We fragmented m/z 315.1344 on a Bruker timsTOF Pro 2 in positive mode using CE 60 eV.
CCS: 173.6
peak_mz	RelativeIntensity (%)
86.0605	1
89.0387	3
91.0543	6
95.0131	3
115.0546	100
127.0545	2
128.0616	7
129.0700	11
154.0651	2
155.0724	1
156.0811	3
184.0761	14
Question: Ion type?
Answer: [M+H]+
Question: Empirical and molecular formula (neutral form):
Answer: C17H18N2O4
Question: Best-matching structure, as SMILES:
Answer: Cn1c(C(=O)N2CCOC(C(=O)O)C2)ccc1-c1ccccc1
